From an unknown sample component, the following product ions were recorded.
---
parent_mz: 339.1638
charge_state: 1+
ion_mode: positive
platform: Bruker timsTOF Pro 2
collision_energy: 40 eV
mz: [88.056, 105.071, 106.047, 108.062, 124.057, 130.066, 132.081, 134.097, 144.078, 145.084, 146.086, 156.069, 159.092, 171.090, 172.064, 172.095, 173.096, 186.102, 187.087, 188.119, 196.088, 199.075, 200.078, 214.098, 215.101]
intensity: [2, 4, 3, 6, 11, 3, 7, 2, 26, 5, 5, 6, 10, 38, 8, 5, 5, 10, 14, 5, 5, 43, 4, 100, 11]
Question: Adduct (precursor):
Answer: [M+H]+
Question: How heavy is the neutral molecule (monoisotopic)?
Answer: 338.1554
Question: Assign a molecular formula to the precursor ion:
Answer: C16H21F2N4O2+
Question: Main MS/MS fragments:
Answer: 214.098 C12H12N3O+, 171.090 C11H11N2+, 124.057 C4H8F2NO+
Question: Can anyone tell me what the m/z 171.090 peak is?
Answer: C11H11N2+
Question: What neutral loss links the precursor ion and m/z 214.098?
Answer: C4H9F2NO
Question: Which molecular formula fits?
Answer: C16H20F2N4O2
Question: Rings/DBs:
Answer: 8
Question: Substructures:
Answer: alcohol; urea; benzene ring; pyrazole
Question: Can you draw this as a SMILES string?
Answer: Cc1ccc(-n2cc(NC(=O)N(CCO)CC(F)F)cn2)c(C)c1
Question: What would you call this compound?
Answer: 3-(2,2-difluoroethyl)-1-[1-(2,4-dimethylphenyl)-1H-pyrazol-4-yl]-3-(2-hydroxyethyl)urea
